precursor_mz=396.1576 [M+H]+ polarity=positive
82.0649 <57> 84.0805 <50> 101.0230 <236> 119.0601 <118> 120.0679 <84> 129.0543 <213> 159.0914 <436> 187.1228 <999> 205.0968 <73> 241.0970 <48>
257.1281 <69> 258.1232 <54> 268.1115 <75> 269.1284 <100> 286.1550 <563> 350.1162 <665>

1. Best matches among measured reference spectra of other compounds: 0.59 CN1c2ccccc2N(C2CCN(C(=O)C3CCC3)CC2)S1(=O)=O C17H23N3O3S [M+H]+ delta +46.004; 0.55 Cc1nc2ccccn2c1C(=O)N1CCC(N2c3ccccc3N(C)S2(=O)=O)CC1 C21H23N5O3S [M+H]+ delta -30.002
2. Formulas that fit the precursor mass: C10H24ClF2N7O5 (+2.0 ppm), C18H25N3O5S (-3.0 ppm), C18H22F5NO3 (-4.2 ppm), C15H26ClF4NO4 (+4.2 ppm); 64 CHNOPSFCl formulas within 5 ppm
3. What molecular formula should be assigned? C18H25N3O5S
4. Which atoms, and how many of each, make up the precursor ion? C18H26N3O5S+
5. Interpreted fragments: 350.1162 C16H20N3O4S+; 286.1550 C16H20N3O2+; 269.1284 C16H17N2O2+; 187.1228 C12H15N2+; 159.0914 C10H11N2+; 129.0543 C6H9O3+; 119.0601 C7H7N2+; 101.0230 C4H5O3+
6. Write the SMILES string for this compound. CCOC(=O)CCC(=O)N1CCC(N2c3ccccc3N(C)S2(=O)=O)CC1
7. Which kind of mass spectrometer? Orbitrap ID-X
8. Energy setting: NCE 30%
